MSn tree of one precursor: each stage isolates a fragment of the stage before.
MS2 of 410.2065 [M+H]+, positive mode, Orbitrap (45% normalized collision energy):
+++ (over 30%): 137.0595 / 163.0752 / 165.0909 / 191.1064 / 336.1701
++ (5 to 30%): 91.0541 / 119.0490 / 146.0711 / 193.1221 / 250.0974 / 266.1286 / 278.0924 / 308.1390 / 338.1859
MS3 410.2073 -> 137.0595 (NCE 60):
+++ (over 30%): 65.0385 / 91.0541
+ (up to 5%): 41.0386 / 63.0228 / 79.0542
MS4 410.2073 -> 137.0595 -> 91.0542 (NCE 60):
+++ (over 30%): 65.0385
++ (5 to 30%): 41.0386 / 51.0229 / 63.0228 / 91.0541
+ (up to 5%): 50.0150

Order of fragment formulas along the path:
C23H28N3O4+ -(C15H19N3O2)-> C8H9O2+ -(CH2O2)-> C7H7+
Formula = C23H27N3O4
Smiles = CCOC(=O)c1nc(NCCc2ccc(OCC)c(OCC)c2)c2ccccc2n1
